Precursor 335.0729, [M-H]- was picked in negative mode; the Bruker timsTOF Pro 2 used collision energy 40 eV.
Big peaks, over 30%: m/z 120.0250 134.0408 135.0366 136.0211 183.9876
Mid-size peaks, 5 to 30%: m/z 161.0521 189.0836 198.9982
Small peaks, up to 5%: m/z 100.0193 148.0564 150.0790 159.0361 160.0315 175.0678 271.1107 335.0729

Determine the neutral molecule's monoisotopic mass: 336.0805. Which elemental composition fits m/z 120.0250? C7H3FN-. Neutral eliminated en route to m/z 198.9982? C6H8N4. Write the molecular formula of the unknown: C13H13FN6O2S. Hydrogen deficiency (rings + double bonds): 10. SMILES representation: N#Cc1ccc(S(=O)(=O)NC2CCc3nnnn3CC2)cc1F.
